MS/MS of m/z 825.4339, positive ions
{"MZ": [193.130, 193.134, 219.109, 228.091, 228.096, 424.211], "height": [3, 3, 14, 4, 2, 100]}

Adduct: [2M+Na]+
Neutral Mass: 401.2227
Formula: C21H28FN5O2
Fragments: 228.091 C11H12FN3Na+
Groups: lactam, urea, benzene ring, imidazole, aryl fluoride
Smiles: Cn1ccnc1C(NC(=O)NCCCN1CCCCCC1=O)c1cccc(F)c1
Instrument: Bruker timsTOF Pro 2
Collision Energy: stepped 20/40/60 eV
Ccs: 281.7
